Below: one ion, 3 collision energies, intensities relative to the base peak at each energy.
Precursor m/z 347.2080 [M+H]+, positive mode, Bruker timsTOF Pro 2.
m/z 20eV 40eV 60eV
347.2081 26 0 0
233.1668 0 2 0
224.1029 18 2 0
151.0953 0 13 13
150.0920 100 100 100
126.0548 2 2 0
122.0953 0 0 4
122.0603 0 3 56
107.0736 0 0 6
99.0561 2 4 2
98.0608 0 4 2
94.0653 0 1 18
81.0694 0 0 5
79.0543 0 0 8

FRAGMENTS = 224.1029 C10H14N3O3+; 150.0920 C9H12NO+; 122.0603 C7H8NO+; 94.0653 C6H8N+
FORMULA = C18H26N4O3
SMILES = CCn1c(C)cc(C(=O)N(C)C2COCC2Oc2cnn(C)c2)c1C
